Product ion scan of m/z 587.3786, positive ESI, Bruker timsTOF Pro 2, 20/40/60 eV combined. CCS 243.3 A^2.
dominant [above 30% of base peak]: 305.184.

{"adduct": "[2M+Na]+", "formula": "C15H26N2O3", "fragments": "305.184 C15H26N2NaO3+"}
